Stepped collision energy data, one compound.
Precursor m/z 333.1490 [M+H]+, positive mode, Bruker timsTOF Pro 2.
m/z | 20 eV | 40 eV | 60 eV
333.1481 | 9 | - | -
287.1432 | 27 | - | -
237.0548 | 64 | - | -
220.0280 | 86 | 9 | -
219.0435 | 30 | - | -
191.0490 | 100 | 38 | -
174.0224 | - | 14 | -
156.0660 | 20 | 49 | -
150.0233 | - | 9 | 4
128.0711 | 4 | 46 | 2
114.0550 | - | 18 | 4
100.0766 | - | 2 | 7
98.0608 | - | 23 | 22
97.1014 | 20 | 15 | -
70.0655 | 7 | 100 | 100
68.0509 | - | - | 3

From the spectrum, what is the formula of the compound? C14H24N2O5S. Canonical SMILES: CC1CCC(NS(=O)(=O)CC(=O)N2CCCC2C(=O)O)CC1. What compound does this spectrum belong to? 1-{2-[(4-methylcyclohexyl)sulfamoyl]acetyl}pyrrolidine-2-carboxylic acid.
